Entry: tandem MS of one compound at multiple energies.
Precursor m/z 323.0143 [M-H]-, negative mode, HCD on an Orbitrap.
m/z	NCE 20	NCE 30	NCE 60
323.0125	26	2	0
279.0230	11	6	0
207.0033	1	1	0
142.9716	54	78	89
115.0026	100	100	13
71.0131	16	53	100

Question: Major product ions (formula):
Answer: 279.0230 C14H12ClO2S-
Question: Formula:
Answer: C15H13ClO4S
Question: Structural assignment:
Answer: O=C1OC2C3CC(C2Sc2ccc(Cl)cc2)C(C(=O)O)C13
